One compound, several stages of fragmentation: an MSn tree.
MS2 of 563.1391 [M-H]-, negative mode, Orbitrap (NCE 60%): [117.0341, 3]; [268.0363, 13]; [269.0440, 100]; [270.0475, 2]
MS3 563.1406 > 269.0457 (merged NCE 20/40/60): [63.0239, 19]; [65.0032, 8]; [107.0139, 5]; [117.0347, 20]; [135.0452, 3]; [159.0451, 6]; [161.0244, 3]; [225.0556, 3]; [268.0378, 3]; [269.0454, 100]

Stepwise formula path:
C26H27O14- -(C11H18O9)-> C15H9O5-
{"formula": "C26H28O14", "np_class": "Shikimates and Phenylpropanoids / Flavonoids / Flavones", "smiles": "O=c1cc(-c2ccc(O)cc2)oc2cc(OC3OC(CO)C(O)C(O)C3OC3OCC(O)(CO)C3O)cc(O)c12", "name": "apiin"}
